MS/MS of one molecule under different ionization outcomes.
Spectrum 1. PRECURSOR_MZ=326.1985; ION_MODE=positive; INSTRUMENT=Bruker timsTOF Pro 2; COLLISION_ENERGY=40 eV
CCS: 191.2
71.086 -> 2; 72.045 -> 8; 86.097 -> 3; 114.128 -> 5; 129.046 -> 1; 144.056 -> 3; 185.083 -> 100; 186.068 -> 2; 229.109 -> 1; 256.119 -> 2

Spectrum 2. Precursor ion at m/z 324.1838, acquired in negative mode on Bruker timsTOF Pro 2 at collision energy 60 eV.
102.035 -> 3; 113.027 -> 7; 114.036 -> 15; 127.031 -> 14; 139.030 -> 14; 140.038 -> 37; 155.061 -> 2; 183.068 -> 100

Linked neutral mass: 325.1912 from 326.1985 as [M+H]+, 325.1911 from 324.1838 as [M-H]-
1. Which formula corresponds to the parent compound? C18H23N5O
2. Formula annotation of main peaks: from the [M-H]- precursor, 183.068 C10H7N4-; 140.038 C9H4N2-; 139.030 C9H3N2-; 102.035 C7H4N-
3. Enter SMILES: n1nc(C)n(C(C)C(=O)NC(C)(C)CC)c1-c1cccc(C#N)c1
